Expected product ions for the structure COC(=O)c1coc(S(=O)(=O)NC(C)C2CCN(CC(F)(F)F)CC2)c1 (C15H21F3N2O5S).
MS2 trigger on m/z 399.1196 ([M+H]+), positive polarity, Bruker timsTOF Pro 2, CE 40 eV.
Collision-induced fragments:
strong (>30%): 194.116 138.053 126.053 112.037
medium (5-30%): 188.986 110.022 83.086
weak (<5%): 152.069 95.086 92.031
Collision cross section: 185.4
